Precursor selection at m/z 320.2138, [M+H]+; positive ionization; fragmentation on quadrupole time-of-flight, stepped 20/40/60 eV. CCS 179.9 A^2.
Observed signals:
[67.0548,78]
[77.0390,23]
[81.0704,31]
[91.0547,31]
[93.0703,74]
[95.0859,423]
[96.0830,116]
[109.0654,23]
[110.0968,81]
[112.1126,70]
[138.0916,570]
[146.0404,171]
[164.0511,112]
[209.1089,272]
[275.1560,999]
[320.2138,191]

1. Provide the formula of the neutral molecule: C18H26FN3O
2. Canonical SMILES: CN(C)C(CNC(=O)N1CCCC12CCC2)c1ccc(F)cc1
